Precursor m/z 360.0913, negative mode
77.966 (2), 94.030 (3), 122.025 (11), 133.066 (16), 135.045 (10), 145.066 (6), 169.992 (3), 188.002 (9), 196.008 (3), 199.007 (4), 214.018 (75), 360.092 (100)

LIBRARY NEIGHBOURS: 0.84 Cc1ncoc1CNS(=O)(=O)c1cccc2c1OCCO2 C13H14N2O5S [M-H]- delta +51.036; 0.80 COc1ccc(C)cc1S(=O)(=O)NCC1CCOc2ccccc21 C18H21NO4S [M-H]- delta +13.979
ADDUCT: [M-H]-
NEUTRAL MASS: 361.0984
CANDIDATE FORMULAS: C18H19NO5S (+0.5 ppm), C11H19N7O3S2 (-1.4 ppm), C13H26Cl2NO4P (+2.6 ppm), C11H16F5N5OS (-2.8 ppm), C16H16ClF4N3 (+4.7 ppm); 98 CHNOPSFCl formulas within 10 ppm
FORMULA: C18H19NO5S
FRAGMENTS: 214.018 C8H8NO4S-, 199.007 C8H7O4S-, 188.002 C6H6NO4S-, 169.992 C6H4NO3S-, 145.066 C10H9O-, 135.045 C8H7O2-, 133.066 C9H9O-
SMILES: O=S(=O)(NCC1CCOc2ccccc21)c1cccc2c1OCCO2
INSTRUMENT: Bruker timsTOF Pro 2
COLLISION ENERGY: stepped 20/40/60 eV
CCS: 184.3
